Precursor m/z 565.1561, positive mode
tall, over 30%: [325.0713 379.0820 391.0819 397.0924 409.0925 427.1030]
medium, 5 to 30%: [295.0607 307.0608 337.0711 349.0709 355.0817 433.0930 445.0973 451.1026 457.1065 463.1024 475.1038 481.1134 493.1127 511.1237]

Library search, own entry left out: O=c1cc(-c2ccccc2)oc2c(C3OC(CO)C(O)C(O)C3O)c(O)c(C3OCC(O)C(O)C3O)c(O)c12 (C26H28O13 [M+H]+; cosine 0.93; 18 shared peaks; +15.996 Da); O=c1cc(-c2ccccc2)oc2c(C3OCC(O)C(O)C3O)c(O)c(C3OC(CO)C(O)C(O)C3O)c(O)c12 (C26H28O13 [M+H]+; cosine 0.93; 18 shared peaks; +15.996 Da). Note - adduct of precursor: [M+H]+. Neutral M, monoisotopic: 564.1479. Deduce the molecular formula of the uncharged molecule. C26H28O14. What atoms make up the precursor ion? C26H29O14+. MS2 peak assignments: 427.1030 C22H19O9+, 409.0925 C22H17O8+, 379.0820 C21H15O7+. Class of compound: Flavonoid glycosides. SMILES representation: OC1C(c2c(O)c(C3OCC(O)C(O)C3O)c(O)c3c(=O)cc(-c4ccc(O)cc4)oc23)OC(CO)C(O)C1O. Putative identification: Corymboside. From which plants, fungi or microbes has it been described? Passiflora incarnata, Vicia faba, Vitex polygama, Trigonella foenum-graecum, among others. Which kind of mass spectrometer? Orbitrap ID-X. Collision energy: NCE 30%.
